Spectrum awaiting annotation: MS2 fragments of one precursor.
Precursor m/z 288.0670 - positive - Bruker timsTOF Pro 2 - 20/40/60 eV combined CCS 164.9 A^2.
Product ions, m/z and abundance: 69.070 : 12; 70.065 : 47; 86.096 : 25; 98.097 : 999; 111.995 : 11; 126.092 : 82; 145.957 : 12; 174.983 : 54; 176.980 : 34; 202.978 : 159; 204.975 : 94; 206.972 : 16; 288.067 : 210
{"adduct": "[M+H]+", "neutral_losses": "C5H11N (piperidine) to 202.978", "formula": "C12H15Cl2N3O", "smiles": "C(=O)(CN1CCCCC1)Nc1ncc(Cl)cc1Cl"}
